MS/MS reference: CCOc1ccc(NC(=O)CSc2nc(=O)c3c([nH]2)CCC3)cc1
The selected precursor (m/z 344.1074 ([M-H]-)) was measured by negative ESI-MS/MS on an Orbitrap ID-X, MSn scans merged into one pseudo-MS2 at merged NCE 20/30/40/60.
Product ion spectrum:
peak_mz|intensity %|Ion
57.975|6|CNS-
107.038|7|C6H5NO-
132.033|100|
161.072|2|
167.028|4|C7H7N2OS-
181.044|9|C8H9N2OS-
207.023|5|C9H7N2O2S-
241.086|60|
270.124|56|
344.106|5|C17H18N3O3S-
